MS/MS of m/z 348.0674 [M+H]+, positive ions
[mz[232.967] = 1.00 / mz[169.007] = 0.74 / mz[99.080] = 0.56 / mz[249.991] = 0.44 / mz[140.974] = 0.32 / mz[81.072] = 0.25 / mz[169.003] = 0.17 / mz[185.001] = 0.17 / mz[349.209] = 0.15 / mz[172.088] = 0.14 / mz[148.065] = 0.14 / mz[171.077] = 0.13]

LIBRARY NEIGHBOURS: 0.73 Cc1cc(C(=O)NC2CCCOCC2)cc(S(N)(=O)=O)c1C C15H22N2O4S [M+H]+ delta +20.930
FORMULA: C14H18ClNO5S
PRECURSOR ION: C14H19ClNO5S+
SMILES: CC1(NS(=O)(=O)c2cc3c(cc2Cl)OCCO3)CCCOC1
INSTRUMENT: Bruker timsTOF Pro 2
COLLISION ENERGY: stepped 20/40/60 eV
CCS: 181.7
